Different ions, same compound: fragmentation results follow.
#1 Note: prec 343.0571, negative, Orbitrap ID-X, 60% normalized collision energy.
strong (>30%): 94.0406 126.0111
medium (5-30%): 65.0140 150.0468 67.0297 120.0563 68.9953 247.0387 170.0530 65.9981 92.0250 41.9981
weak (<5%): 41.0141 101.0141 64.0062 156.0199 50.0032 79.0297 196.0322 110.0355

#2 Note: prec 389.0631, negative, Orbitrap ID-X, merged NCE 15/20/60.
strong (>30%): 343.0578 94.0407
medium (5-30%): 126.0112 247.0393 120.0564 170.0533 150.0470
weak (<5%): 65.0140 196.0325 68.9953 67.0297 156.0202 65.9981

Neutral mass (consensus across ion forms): 344.0644 from 343.0571 as [M-H]-, 344.0649 from 389.0631 as [M+HCOO]-
- What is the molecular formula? C14H12ClF3N4O
- Fragmentation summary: from the [M-H]- precursor, 150.0468 C7H5FN3-, 120.0563 C6H6N3-, 94.0406 C4H4N3-, 67.0297 C3H3N2-, 65.0140 C3HN2-
- Assigned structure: O=C(Nc1ccc(Cl)cc1)c1cnn2c1NCCC2C(F)(F)F
- Identify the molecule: N-(4-chlorophenyl)-7-(trifluoromethyl)-4H,5H,6H,7H-pyrazolo[1,5-a]pyrimidine-3-carboxamide
